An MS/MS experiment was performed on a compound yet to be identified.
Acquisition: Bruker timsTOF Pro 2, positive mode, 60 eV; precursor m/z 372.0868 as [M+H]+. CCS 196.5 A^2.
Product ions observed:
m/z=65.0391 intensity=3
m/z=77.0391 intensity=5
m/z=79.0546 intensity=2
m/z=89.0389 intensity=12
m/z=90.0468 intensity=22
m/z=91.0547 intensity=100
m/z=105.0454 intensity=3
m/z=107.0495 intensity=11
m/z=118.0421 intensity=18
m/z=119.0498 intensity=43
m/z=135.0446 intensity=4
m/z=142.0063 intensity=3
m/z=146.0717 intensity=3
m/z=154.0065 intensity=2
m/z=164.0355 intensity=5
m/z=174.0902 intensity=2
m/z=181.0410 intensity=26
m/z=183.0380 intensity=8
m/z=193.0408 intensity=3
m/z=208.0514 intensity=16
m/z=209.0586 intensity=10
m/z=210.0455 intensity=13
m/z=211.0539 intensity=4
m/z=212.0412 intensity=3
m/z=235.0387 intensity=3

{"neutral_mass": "371.0785", "formula": "C17H14ClN5O3", "rdbe": "13", "smiles": "Cc1nc(-c2ccc(NC(=O)c3cc([N+](=O)[O-])ccc3C)cc2Cl)n[nH]1"}
